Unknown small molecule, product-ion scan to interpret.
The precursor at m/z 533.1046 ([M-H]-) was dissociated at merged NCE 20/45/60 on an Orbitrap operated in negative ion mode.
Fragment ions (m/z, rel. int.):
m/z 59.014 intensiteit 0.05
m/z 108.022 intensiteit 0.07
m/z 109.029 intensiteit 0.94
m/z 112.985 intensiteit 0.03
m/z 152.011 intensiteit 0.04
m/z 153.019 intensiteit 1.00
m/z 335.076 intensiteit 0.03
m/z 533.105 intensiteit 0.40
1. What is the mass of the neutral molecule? 534.1140
2. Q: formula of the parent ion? C22H26ClO13-
3. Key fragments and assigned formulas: 153.019 C7H5O4-, 152.011 C7H4O4-, 109.029 C6H5O2-, 108.022 C6H4O2-, 59.014 C2H3O2-
4. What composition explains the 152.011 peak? C7H4O4-
5. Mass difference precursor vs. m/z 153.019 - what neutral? C15H21ClO9
6. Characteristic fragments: 59.014 = acetate or sugar cross-ring ion
7. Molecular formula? C22H27ClO13
8. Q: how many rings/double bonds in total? 9
9. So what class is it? Organooxygen compounds / Carbohydrates and carbohydrate conjugates
10. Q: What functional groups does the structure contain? ester, phenol, alcohol, glycoside, benzene ring
11. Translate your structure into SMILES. O=C(OC1C2CC3OCC(O)(C1Cl)C2C(OC1OC(CO)C(O)C(O)C1O)O3)c1ccc(O)c(O)c1
